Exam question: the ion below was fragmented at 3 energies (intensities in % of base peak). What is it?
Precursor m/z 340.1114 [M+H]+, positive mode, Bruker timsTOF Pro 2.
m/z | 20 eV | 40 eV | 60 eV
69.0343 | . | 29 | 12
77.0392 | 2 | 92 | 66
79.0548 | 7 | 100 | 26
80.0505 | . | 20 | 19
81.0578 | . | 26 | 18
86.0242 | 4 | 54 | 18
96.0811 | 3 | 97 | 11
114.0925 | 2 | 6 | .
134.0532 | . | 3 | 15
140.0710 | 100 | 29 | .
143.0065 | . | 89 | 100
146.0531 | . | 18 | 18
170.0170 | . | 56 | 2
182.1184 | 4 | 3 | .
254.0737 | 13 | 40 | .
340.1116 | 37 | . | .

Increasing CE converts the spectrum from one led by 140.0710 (C7H10NO2+) to one led by 143.0065 (C7H5ClF+).
Question: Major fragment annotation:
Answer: 254.0737 C13H14ClFNO+, 170.0170 C8H6ClFN+, 146.0531 C10H7F+, 143.0065 C7H5ClF+, 140.0710 C7H10NO2+, 134.0532 C9H7F+, 96.0811 C6H10N+, 81.0578 C5H7N+
Question: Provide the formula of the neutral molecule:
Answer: C17H19ClFNO3
Question: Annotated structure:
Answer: O=C(C1CCOC1c1ccc(Cl)c(F)c1)N1CC(O)(C2CC2)C1
